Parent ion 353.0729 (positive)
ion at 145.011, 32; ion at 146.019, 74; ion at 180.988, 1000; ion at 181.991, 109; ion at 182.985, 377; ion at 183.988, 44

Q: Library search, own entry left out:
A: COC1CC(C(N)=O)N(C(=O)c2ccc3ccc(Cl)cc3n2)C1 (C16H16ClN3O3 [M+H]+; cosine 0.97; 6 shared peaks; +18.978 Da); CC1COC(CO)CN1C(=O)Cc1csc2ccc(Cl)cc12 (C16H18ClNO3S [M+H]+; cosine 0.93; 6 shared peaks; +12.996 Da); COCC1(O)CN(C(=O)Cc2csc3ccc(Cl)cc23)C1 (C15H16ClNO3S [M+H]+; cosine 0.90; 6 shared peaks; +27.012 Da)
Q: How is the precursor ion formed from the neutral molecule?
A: [M+H]+
Q: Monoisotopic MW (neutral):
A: 352.0648
Q: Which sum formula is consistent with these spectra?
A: C16H17ClN2O3S
Q: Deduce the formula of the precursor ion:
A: C16H18ClN2O3S+
Q: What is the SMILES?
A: COC(=O)CC1C(=O)NCCN1Cc1sc2ccccc2c1Cl
Q: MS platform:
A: Bruker timsTOF Pro 2
Q: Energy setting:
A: stepped 20/40/60 eV
Q: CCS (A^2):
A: 176.0
